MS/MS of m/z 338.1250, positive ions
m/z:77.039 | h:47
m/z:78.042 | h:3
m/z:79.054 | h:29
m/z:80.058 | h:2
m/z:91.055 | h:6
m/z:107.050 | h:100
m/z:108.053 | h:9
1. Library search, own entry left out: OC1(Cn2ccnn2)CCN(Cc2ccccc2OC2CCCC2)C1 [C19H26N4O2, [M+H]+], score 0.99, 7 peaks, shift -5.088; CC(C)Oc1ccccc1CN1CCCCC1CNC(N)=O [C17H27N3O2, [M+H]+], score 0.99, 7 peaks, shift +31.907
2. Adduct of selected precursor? [M+H]+
3. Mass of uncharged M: 337.1170
4. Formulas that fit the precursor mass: C17H23NO2S2 (+2.1 ppm), C10H20FN7OS2 (+6.7 ppm), C17H20FNO3S (+8.7 ppm); 58 CHNOPSFCl formulas within 10 ppm
5. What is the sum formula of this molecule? C17H23NO2S2
6. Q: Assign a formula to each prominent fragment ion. 107.050 C7H7O+, 91.055 C7H7+, 79.054 C6H7+, 77.039 C6H5+
7. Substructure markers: 91.055 = benzyl/tropylium; 77.039 = phenyl
8. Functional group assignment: benzene ring; thiazole
9. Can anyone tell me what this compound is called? 2-(propan-2-yl)-4-({[2-(propan-2-yloxy)phenyl]methanesulfinyl}methyl)-1,3-thiazole
10. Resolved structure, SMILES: c1(OC(C)C)ccccc1CS(=O)Cc1csc(C(C)C)n1
11. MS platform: Bruker timsTOF Pro 2
12. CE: 60 eV
13. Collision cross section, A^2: 172.3
